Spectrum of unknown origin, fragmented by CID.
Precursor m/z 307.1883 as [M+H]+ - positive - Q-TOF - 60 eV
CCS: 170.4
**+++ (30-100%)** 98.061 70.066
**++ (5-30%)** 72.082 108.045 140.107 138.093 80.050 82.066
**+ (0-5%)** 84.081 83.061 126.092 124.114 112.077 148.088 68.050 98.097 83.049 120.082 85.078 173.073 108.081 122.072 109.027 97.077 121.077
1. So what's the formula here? C14H22N6O2
2. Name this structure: 1-(propan-2-yl)-5-[2-(1H-1,2,3,4-tetrazol-5-yl)pyrrolidine-1-carbonyl]piperidin-2-one
3. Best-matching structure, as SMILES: C1C(C(=O)N2CCCC2c2nnn[nH]2)CCC(=O)N1C(C)C
